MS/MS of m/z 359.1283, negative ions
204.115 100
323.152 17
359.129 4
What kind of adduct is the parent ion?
[M+Cl]-
Deduce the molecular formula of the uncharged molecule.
C18H20N4O2
Title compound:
N1-phenyl-N3-(pyridin-3-yl)piperidine-1,3-dicarboxamide
SMILES:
O=C(Nc1cccnc1)C1CCCN(C(=O)Nc2ccccc2)C1
MS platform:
Bruker timsTOF Pro 2
Which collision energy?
20 eV
Collision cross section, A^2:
257.6
